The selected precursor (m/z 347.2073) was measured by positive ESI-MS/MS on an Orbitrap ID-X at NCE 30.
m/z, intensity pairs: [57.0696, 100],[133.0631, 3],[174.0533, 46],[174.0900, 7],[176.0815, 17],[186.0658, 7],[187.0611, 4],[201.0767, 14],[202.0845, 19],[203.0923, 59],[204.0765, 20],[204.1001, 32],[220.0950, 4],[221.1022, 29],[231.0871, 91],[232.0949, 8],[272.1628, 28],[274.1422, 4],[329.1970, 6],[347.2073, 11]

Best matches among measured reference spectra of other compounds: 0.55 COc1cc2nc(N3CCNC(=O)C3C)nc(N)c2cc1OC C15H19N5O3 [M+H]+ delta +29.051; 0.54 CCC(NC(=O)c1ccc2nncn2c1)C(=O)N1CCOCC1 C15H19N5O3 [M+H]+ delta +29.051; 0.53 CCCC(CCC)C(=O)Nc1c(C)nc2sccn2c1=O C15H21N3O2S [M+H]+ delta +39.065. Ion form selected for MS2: [M+H]+. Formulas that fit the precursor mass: C18H26N4O3 (-1.3 ppm), C13H26F4N4O2 (+2.4 ppm), C13H29F3N4OS (-4.0 ppm), C15H27FN4O4 (-4.7 ppm); 16 CHNOPSFCl formulas within 5 ppm. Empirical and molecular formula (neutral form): C18H26N4O3. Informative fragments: 57.0696 = butyl cation. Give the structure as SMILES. CCCCC(CC)C(=O)Nc1ccc(N2CCOCC2)c2nonc12.
